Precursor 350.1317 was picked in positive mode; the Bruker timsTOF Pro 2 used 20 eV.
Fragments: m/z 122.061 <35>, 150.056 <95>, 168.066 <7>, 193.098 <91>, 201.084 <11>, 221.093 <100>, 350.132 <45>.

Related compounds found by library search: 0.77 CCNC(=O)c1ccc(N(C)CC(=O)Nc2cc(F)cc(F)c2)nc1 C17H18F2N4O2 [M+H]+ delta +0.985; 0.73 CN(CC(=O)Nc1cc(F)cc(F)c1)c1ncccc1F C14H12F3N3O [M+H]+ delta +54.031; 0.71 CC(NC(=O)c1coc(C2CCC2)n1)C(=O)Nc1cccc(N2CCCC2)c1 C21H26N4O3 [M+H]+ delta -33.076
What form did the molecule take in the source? [M+H]+
From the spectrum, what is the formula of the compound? C17H17F2N3O3
Give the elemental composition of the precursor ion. C17H18F2N3O3+
Neutral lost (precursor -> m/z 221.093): C6H5F2N
Compound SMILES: Fc1cc(F)cc(NC(=O)CN(C)C(=O)Cc2cccc(OC)n2)c1
